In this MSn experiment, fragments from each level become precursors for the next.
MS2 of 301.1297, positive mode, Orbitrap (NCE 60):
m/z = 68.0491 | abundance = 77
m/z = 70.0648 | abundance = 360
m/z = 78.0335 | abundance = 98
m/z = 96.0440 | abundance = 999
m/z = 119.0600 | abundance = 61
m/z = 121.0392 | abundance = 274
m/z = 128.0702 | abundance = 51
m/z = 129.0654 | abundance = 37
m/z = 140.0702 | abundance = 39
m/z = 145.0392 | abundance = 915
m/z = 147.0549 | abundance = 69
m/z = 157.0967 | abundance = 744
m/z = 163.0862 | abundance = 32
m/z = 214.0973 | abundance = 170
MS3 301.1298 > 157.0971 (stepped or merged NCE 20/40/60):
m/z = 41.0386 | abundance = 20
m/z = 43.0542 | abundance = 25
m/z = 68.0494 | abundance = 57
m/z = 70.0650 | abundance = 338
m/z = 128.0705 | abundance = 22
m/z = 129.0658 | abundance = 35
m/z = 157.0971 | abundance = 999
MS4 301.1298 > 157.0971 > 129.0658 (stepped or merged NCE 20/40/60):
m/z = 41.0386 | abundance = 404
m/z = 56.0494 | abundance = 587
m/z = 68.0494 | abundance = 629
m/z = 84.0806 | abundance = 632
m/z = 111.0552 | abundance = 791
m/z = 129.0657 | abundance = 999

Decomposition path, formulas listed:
C15H17N4O3+ -(C8H4N2O)-> C7H13N2O2+ -(C2H4)-> C5H9N2O2+
- Adduct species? [M+H]+
- Suggest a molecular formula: C15H16N4O3
- Output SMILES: O=C1OCCN1C1CCN(c2cc(=O)n3ccccc3n2)C1
